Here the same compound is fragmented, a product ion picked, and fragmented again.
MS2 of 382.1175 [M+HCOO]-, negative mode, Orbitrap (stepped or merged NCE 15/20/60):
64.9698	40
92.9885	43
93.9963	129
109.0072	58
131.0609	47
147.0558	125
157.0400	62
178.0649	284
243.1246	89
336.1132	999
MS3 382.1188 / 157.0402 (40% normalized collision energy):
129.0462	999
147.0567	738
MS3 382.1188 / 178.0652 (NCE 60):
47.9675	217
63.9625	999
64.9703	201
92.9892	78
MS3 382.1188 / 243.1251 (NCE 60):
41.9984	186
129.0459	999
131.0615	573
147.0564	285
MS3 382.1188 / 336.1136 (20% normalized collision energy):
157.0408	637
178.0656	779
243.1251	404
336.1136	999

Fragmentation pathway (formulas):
C15H20N5O5S-, minus C10H8N2O3 gives C5H12N3O2S-
C15H20N5O5S-, minus C2H5NO4S gives C13H15N4O-
C15H20N5O5S-, minus CH2O2 gives C14H18N5O3S-
State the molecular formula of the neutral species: C14H19N5O3S. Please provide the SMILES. CNS(=O)(=O)N1CCN(C(=O)Cc2c[nH]c3ncccc23)CC1.
